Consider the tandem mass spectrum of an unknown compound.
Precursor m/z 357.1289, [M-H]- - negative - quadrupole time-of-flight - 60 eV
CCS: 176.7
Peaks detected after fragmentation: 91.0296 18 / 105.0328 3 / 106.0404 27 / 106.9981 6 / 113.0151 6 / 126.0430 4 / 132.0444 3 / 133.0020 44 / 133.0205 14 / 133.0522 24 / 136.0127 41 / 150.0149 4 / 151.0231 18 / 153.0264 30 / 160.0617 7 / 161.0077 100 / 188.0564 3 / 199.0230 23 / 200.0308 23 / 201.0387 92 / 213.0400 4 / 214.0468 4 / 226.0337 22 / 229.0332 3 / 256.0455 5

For [M-H]- the neutral molecule weighs 357.1289 + 1.0073 = 358.1362.
Candidates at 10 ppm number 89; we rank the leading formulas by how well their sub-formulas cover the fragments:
C11H18N8O6 +3.5 ppm, 97%
C12H22N8OS2 +1.1 ppm, 96%
C14H17F3N6O2 -0.9 ppm, 94%
Fragment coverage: C14H17F3N6O2 equals C11H18N8O6. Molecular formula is C14H17F3N6O2 (-0.9 ppm, RDBE 8).
Key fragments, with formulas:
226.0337 C8H3F3N5-, loss of C6H13NO2
201.0387 C7H4F3N4-, loss of C7H12N2O2
199.0230 C7H2F3N4-, loss of C7H14N2O2
133.0522 C6H5N4-, loss of C8H11F3N2O2
91.0296 C5H3N2-, loss of C9H13F3N4O2
Q: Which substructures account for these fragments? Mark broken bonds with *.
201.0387 *c1cc(C)nc2nc(C(F)(F)F)nn12
199.0230 *c1cc(C)nc2nc(C(F)(F)F)nn12
133.0522 *c1nc2nc(C)cc(*)n2n1
All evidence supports C14H17F3N6O2 with the connectivity CCNC(=O)CN(CC)C(=O)c1cc(C)nc2nc(C(F)(F)F)nn12.
Caveat: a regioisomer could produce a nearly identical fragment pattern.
